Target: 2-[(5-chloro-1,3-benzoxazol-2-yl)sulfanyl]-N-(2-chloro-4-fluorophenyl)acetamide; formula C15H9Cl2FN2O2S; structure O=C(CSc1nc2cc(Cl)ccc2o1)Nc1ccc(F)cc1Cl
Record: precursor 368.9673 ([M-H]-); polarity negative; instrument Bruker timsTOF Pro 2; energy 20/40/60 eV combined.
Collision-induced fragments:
mz=151.990 int=23
mz=165.993 int=5
mz=167.986 int=3
mz=183.963 int=64
mz=294.985 int=100
CCS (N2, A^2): 183.5
